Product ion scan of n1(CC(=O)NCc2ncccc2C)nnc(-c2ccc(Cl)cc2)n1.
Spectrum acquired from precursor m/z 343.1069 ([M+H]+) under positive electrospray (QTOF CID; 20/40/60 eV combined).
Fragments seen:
315.101:381 243.069:32 165.021:25 160.087:108 149.071:100[C8H9N2O+] 147.092:50[C9H11N2+] 138.011:67 133.077:144[C8H9N2+] 121.076:43[C7H9N2+] 111.000:27[C6H4Cl+] 106.065:999[C7H8N+] 79.054:137[C6H7+] 78.036:29 77.039:120[C6H5+]
CCS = 184.7
